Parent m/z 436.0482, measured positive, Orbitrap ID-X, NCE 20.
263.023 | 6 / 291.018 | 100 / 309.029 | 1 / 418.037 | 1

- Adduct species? [M+H]+
- Determine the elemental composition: C17H14ClN5O5S
- Assign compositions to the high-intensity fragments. 291.018 C11H7N4O4S+, 263.023 C10H7N4O3S+
- Does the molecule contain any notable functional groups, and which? carboxylic acid; amide; thioether; benzene ring; pyrimidine; aryl chloride
- Structure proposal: O=C(O)CCc1nc2c(=O)[nH]c(SCC(=O)Nc3cccc(Cl)c3)nc2[nH]c1=O
